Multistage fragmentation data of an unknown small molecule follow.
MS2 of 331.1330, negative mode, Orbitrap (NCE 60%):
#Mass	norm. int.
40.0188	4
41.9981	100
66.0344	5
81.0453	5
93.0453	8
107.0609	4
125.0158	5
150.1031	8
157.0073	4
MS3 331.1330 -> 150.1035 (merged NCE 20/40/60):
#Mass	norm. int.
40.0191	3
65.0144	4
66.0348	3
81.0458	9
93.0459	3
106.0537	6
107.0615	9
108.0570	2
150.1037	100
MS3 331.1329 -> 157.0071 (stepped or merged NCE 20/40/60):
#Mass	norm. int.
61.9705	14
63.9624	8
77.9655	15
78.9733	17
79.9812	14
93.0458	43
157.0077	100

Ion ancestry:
C17H20ClN4O- -(C9H8ClNO)-> C8H12N3-
1. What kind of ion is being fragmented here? [M-H]-
2. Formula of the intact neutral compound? C17H21ClN4O
3. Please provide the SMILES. CN1CCCC1c1cc(C(=O)NCCc2ccc(Cl)cc2)n[nH]1
